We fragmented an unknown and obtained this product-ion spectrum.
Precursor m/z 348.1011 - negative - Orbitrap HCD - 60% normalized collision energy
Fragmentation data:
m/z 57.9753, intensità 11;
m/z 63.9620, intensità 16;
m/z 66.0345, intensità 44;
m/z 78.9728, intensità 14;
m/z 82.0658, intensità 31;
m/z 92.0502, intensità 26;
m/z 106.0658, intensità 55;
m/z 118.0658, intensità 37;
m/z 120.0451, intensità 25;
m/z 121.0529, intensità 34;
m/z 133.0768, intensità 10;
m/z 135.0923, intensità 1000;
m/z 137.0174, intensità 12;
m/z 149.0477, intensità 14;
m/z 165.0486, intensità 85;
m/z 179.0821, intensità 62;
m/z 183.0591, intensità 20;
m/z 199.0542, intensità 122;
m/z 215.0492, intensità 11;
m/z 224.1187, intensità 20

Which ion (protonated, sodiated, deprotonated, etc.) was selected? [M-H]-
What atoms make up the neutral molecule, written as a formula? C16H19N3O4S
Which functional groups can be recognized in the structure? carboxylic acid, aniline nitrogen, sulfonamide, benzene ring, pyrazole
Structure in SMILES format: CN(c1ccc(C(=O)O)cc1)S(=O)(=O)c1c2c(nn1C)CCCC2
